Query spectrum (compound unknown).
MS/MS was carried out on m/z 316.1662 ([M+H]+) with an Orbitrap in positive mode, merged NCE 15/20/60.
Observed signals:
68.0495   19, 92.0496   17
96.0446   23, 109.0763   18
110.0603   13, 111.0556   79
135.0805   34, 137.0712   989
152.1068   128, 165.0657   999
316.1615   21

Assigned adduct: [M+H]+. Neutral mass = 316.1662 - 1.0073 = 315.1589 Da.
There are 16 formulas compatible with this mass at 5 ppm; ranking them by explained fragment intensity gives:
C14H22FN3O4 -1.6 ppm, 100%
C17H21N3O3 +2.0 ppm, 100%
C12H22ClN7O +4.7 ppm, 100%
C10H21N9OS -0.2 ppm, 57%
Rather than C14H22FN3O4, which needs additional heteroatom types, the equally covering C17H21N3O3 is selected (+2.0 ppm, RDBE 9).
Reading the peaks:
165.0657 C8H9N2O2+, loss of C9H13NO
152.1068 C9H14NO+, loss of C8H8N2O2
137.0712 C7H9N2O+, loss of C10H13NO2
135.0805 C9H11O+, loss of C8H11N3O2
111.0556 C5H7N2O+, loss of C12H15NO2
Our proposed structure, COc1ccccc1CCNC(=O)C(C)n1nc(C)ccc1=O, matches the formula C17H21N3O3.
Similar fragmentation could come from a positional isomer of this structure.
